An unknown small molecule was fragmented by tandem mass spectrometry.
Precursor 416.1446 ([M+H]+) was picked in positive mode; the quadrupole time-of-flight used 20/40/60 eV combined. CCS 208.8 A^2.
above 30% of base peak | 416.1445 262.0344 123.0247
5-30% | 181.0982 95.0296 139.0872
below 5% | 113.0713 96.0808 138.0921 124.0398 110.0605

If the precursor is [M+H]+, then M = 416.1446 - 1.0073 = 415.1373 Da.
Of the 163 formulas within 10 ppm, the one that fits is C21H22FN3O3S (+1.8 ppm, RDBE 12).
The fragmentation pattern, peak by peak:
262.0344 C13H9FNO2S+, loss of C8H14N2O
123.0247 C7H4FO+, loss of C14H19N3O2S
96.0808 C6H10N+, loss of C15H13FN2O3S
95.0296 C6H4F+, loss of C15H19N3O3S
Cleaved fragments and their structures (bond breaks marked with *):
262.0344 *C(=O)c1sc(NC(=O)c2cccc(F)c2)cc1C
123.0247 *C(=O)c1cccc(F)c1
95.0296 *c1cccc(F)c1
Our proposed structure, Cc1cc(NC(=O)c2cccc(F)c2)sc1C(=O)N1CCC2(CC1)CNC(=O)C2, matches the formula C21H22FN3O3S.
